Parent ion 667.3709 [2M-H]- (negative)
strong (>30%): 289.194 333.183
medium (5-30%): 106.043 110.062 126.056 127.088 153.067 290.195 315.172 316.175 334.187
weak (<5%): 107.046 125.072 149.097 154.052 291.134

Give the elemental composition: C18H26N2O4. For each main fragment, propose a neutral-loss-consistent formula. 333.183 C18H25N2O4-, 315.172 C18H23N2O3-, 289.194 C17H25N2O2-, 154.052 C7H8NO3-, 153.067 C7H9N2O2-, 127.088 C6H11N2O-, 126.056 C6H8NO2-, 110.062 C6H8NO-. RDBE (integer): 7. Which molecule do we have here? 1-[({2-[4-(propan-2-yloxy)phenyl]ethyl}carbamoyl)methyl]pyrrolidine-2-carboxylic acid. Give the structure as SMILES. CC(C)Oc1ccc(CCNC(=O)CN2CCCC2C(=O)O)cc1. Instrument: Bruker timsTOF Pro 2. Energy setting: 60 eV. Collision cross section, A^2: 255.9.
